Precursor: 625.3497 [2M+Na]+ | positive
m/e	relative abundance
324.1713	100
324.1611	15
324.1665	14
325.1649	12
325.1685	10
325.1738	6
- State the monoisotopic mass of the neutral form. 301.1790
- Which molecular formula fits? C17H23N3O2
- Which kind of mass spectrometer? Bruker timsTOF Pro 2
- Energy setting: 20 eV
- Collision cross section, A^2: 248.1
